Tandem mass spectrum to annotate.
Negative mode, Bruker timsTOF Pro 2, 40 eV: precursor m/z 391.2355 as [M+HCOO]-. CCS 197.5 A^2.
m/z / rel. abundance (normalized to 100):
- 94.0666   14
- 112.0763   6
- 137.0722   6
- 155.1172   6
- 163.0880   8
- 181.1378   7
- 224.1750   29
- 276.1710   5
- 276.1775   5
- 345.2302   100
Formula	C19H30N4O2
Smiles	Cc1cc(C)c(C(=O)N2CCN(CCNC(=O)C3CCCC3)CC2)[nH]1
